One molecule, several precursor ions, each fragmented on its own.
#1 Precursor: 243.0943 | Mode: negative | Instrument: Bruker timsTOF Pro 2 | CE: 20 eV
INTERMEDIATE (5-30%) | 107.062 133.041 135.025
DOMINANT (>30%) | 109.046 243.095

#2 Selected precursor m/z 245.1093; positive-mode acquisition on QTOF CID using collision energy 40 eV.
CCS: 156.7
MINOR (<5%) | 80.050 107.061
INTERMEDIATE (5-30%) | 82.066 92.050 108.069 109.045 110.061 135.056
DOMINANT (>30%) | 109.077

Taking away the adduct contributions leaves 244.1016 from 243.0943 as [M-H]-, 244.1020 from 245.1093 as [M+H]+.
Formula	C14H13FN2O
Fragments	from the [M+H]+ precursor, 135.056 C7H7N2O+, 109.077 C6H9N2+, 109.045 C7H6F+
Smiles	Cc1ccncc1NC(=O)Cc1ccc(F)cc1
